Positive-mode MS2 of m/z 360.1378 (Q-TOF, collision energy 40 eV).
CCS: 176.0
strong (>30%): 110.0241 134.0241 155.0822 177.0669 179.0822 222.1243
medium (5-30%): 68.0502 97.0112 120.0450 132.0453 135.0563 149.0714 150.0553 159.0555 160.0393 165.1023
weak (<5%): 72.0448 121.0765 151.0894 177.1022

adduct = [M+H]+
formula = C18H21N3O3S
smiles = CN(C)C(=O)c1ncoc1C1C2CC1N(C(=O)CCc1ccsc1)C2
name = N,N-dimethyl-5-{2-[3-(thiophen-3-yl)propanoyl]-2-azabicyclo[2.1.1]hexan-5-yl}-1,3-oxazole-4-carboxamide
